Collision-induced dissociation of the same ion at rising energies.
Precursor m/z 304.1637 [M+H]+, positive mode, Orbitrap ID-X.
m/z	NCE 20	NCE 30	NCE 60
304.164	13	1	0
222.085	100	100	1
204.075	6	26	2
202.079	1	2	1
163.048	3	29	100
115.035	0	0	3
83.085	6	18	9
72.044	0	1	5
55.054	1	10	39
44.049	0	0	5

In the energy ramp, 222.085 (C8H11F3N3O+) starts as the base peak and 163.048 (C6H6F3N2+) ends as it.
Q: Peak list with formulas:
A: 222.085 C8H11F3N3O+; 204.075 C8H9F3N3+; 163.048 C6H6F3N2+; 83.085 C6H11+; 55.054 C4H7+
Q: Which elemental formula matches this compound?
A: C14H20F3N3O
Q: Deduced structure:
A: n1c(C(F)(F)F)cc(C)n1CC(=O)N(C)C1CCCCC1
